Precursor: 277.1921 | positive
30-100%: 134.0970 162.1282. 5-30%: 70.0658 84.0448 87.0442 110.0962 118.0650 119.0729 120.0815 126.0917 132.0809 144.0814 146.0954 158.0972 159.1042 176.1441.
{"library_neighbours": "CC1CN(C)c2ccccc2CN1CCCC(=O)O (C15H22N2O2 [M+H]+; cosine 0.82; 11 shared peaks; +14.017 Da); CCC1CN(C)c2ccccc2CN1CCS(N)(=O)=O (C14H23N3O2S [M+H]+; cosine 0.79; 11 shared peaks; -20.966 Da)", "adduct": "[M+H]+", "formula": "C16H24N2O2", "rdbe": "6", "groups": "carboxylic acid; tertiary amine; aniline nitrogen; benzene ring", "smiles": "CCC1CN(C)c2ccccc2CN1CCCC(=O)O", "name": "4-(3-ethyl-1-methyl-2,3,4,5-tetrahydro-1H-1,4-benzodiazepin-4-yl)butanoic acid", "instrument": "Bruker timsTOF Pro 2", "collision_energy": "40 eV", "ccs": "162.0"}
